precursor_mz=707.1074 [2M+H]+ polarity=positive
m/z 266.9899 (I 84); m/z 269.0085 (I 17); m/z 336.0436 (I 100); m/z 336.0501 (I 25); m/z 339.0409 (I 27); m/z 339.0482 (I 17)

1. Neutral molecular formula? C16H16ClNO4S
2. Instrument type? Bruker timsTOF Pro 2
3. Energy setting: 40 eV
4. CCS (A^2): 274.1
